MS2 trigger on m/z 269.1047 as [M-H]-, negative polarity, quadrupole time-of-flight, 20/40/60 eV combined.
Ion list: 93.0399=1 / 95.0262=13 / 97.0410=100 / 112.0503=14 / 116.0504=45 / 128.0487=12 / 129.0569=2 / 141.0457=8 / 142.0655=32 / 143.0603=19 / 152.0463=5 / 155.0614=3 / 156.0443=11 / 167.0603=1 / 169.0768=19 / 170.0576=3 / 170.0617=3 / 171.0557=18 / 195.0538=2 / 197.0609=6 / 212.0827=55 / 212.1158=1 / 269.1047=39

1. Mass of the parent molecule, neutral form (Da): 270.1117
2. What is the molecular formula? C14H14N4O2
3. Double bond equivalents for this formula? 10
4. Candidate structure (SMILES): CNC(=O)Cc1noc(Cc2c[nH]c3ccccc23)n1
